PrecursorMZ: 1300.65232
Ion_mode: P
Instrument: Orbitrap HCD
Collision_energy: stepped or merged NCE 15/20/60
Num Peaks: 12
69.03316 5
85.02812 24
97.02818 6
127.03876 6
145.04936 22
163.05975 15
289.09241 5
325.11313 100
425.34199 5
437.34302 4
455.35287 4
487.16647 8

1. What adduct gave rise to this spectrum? [M+NH4]+
2. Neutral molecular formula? C60H98O29
3. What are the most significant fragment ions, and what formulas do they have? 487.16647 C18H31O15+, 325.11313 C12H21O10+, 163.05975 C6H11O5+, 145.04936 C6H9O4+, 85.02812 C4H5O2+
4. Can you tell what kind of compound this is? Lipids and lipid-like molecules > Prenol lipids > Terpene glycosides
5. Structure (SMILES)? CC1(C)CC2C3=CCC4C5(C)CCC(OC6OC(CO)C(O)C(OC7OC(CO)C(O)C(OC8OC(CO)C(O)C(OC9OC(COC%10OC(CO)C(O)C(O)C%10O)C(O)C(O)C9O)C8O)C7O)C6O)C(C)(C)C5CCC4(C)C3(C)CCC2(C(=O)O)CC1O
